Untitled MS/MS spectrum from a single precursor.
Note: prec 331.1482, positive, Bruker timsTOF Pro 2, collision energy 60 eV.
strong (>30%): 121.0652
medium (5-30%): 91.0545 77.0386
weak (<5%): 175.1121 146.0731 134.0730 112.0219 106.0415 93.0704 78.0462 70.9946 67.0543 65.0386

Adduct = [M+H]+
Formula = C18H22N2O2S
Smiles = COc1cccc(C2(C(=O)NCc3csc(C)n3)CCCC2)c1
